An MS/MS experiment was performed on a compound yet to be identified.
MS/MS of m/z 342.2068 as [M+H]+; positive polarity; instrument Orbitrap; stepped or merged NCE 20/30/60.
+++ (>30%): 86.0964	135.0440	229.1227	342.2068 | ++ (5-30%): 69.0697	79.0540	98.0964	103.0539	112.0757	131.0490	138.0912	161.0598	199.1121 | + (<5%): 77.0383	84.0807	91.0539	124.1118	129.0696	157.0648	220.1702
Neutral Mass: 341.1991
Fragments: 229.1227 C15H17O2+; 135.0440 C8H7O2+; 131.0490 C9H7O+; 112.0757 C6H10NO+; 86.0964 C5H12N+
Formula: C21H27NO3
Rdbe: 9
Smiles: O=C(C=CCCCCC=Cc1ccc2c(c1)OCO2)N1CCCCC1
Name: Pipernonaline
Reported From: Piper longum, Piper retrofractum and 2 more
